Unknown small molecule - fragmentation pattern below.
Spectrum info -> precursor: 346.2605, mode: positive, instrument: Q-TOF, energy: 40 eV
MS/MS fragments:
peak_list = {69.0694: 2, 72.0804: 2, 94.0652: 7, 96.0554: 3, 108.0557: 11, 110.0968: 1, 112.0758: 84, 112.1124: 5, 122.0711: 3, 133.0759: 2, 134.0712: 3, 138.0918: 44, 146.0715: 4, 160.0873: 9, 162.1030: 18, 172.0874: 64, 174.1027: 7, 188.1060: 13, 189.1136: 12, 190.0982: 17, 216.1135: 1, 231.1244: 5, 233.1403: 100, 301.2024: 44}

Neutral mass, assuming [M+H]+: 346.2605 - 1.0073 = 345.2532 Da.
Candidates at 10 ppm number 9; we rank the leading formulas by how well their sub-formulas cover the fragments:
C19H31N5O +1.1 ppm, 100%
C19H39NS2 +2.4 ppm, 34%
C16H32FN5O2 -2.3 ppm, 32%
The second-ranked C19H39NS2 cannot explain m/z 112.0758, whereas C19H31N5O assigns it as C6H10NO+.
Result: C19H31N5O explains the most MS/MS signal at +1.1 ppm, RDBE 7.
Major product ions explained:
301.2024 C17H25N4O+, loss of dimethylamine or ethylamine (C2H7N)
233.1403 C12H17N4O+, loss of C7H15N
190.0982 C10H12N3O+, loss of C9H20N2
189.1136 C10H13N4+, loss of C9H19NO
188.1060 C12H14NO+, loss of C7H18N4
172.0874 C10H10N3+, loss of C9H22N2O
162.1030 C9H12N3+, loss of C10H20N2O
138.0918 C8H12NO+, loss of C11H20N4
112.0758 C6H10NO+, loss of C13H22N4
Proposed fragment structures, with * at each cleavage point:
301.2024 *CCN(C(=O)C1CCN(c2ncccn2)CC1)C1CCCC1
233.1403 *CCN(*)C(=O)C1CCN(c2ncccn2)CC1
190.0982 *C(=O)C1CCN(c2ncccn2)CC1
162.1030 *C1CCN(c2ncccn2)CC1
Taken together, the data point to CN(C)CCN(C(=O)C1CCN(c2ncccn2)CC1)C1CCCC1 (C19H31N5O).
